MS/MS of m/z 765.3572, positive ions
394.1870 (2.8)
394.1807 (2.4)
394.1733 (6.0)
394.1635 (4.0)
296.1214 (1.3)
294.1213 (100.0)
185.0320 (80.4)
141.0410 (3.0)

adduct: [2M+Na]+
formula: C20H25N3O4
fragments: 394.1733 C20H25N3NaO4+; 294.1213 C15H17N3NaO2+; 185.0320 C8H6N2NaO2+
smiles: CC(C)(C)OC(=O)N1CC2CCC(OC(=O)c3cn4ccccc4n3)C2C1
instrument: Bruker timsTOF Pro 2
collision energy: 60 eV
ccs: 269.5
